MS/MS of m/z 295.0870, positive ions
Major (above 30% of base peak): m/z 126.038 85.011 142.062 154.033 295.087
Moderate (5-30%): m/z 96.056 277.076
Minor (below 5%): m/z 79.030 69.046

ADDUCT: [M+H]+
FORMULA: C12H14N4O3S
FRAGMENTS: 277.076 C12H13N4O2S+; 154.033 C7H8NOS+; 142.062 C5H8N3O2+; 126.038 C6H8NS+; 96.056 C4H6N3+
SMILES: Cc1nc(CC(=O)Nc2ccn(CC(=O)O)n2)c(C)s1
INSTRUMENT: Bruker timsTOF Pro 2
COLLISION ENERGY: stepped 20/40/60 eV
